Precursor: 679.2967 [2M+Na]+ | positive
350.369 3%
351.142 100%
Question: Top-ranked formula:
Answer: C17H20N4O3
Question: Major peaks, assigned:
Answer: 351.142 C17H20N4NaO3+
Question: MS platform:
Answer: Bruker timsTOF Pro 2
Question: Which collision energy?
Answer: 60 eV
Question: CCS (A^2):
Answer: 272.3
